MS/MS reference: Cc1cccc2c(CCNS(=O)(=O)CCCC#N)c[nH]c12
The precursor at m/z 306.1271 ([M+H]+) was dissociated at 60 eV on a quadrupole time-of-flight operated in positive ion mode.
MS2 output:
#M/Z,Int. (%),ion
91.054,7,
115.055,13,C9H7+
116.062,12,
117.058,10,C8H7N+
130.066,7,C9H8N+
131.073,6,C9H9N+
142.066,12,C10H8N+
143.073,100,C10H9N+
156.081,6,C11H10N+
157.089,9,C11H11N+
158.097,16,C11H12N+
